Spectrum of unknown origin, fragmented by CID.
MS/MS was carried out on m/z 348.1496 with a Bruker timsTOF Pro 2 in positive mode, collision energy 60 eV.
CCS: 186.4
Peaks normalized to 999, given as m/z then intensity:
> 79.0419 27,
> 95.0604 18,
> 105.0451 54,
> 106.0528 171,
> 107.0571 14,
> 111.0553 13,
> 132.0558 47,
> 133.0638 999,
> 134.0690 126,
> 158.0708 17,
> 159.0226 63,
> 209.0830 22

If [M+H]+ is correct, the neutral compound is 348.1496 - 1.0073 = 347.1423 Da.
We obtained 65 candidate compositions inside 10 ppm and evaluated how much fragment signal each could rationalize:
C13H22FN5O3S -1.2 ppm, 100%
C16H21N5O2S +2.1 ppm, 100%
C14H26N3O3PS -2.7 ppm, 99%
Tie-break: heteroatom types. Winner C16H21N5O2S (+2.1 ppm, RDBE 9); runner-up C13H22FN5O3S needs more element kinds.
Candidate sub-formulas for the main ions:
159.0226 C5H7N2O2S+, loss of C11H15N3
132.0558 C7H6N3+, loss of C9H16N2O2S
Fragment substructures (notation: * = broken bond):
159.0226 *n1nc(C)c(S(*)(=O)=O)c1C
132.0558 *Nc1cccc2[nH]cnc12
All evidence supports C16H21N5O2S with the connectivity Cc1nn(C(C)(C)C)c(C)c1S(=O)(=O)Nc1cccc2[nH]cnc12.
